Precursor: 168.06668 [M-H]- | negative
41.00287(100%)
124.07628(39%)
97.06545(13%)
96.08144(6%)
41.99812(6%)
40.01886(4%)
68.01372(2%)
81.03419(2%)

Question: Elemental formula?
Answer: C8H11NO3
Question: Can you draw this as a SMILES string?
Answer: CC(C)(C)c1ncc(C(=O)O)o1
Question: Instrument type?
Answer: Orbitrap ID-X
Question: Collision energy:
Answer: NCE 60
